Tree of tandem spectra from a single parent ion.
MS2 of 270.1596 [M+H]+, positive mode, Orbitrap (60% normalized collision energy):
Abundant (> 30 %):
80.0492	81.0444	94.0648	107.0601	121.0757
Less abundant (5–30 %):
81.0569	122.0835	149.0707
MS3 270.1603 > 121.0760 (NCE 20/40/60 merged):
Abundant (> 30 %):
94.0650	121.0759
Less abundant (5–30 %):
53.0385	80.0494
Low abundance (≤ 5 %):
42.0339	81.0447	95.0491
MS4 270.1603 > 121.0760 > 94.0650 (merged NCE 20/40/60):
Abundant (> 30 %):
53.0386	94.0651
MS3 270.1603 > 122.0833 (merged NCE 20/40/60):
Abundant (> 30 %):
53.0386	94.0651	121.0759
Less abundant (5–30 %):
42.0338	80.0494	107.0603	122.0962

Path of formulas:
C16H20N3O+ -(C9H11NO)-> C7H9N2+ -(CHN)-> C6H8N+
C16H20N3O+ -(C9H10NO)-> C7H10N2+
Formula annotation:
C16H19N3O
Write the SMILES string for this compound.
Cc1ccc(NC(=O)C2CC2c2cncn2C)cc1C
